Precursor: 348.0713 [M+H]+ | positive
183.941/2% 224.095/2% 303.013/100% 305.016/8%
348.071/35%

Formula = C16H18BrN3O
Precursor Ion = C16H19BrN3O+
Fragments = 303.013 C14H12BrN2O+
Smiles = Cc1cc(CN(C)C)cc(NC(=O)c2ncccc2Br)c1
Instrument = Bruker timsTOF Pro 2
Collision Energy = 20 eV
Ccs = 180.8
